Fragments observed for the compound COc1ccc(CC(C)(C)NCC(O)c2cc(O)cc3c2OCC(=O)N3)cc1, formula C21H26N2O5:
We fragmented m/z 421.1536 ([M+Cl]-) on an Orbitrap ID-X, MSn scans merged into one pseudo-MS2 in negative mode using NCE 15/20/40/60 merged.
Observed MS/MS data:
[151.0269,284],
[152.0351,120],
[206.0451,131],
[285.0547,734],
[343.1652,418],
[353.0425,478],
[385.1765,1000],
[421.1566,163]
